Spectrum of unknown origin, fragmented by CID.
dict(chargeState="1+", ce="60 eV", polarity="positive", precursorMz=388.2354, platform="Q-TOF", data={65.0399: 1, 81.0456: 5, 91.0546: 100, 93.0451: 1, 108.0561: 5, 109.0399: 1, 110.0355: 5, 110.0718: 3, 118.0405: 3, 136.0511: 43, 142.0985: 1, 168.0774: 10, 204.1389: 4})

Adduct [M+H]+ -> M = 388.2354 - 1.0073 = 387.2281 Da
My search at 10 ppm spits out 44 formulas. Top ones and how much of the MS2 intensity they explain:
C20H29N5O3 +2.8 ppm, 100%
C14H30N9O2P +5.5 ppm, 100%
C15H27F2N9O -6.6 ppm, 100%
Parsimony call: C20H29N5O3 (+2.8 ppm, RDBE 9) beats C14H30N9O2P, which covers the fragments equally but needs more heteroatom kinds.
Can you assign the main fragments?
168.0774 C7H10N3O2+, loss of C13H20N2O
136.0511 C6H6N3O+, loss of C14H24N2O2
110.0355 C4H4N3O+, loss of C16H26N2O2
91.0546 C7H7+, loss of C13H23N5O3; benzyl/tropylium
81.0456 C4H5N2+, loss of C16H25N3O3
Candidate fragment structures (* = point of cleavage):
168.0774 *C(=O)Nc1ccn(CCOC)n1
136.0511 *CCn1ccc(NC(*)=O)n1
110.0355 *C(=O)Nc1ccn(*)n1
91.0546 *Cc1ccccc1
Final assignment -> 1-[1-benzyl-4-(hydroxymethyl)piperidin-3-yl]-3-[1-(2-methoxyethyl)-1H-pyrazol-3-yl]urea, C20H29N5O3, COCCn1ccc(NC(=O)NC2CN(Cc3ccccc3)CCC2CO)n1
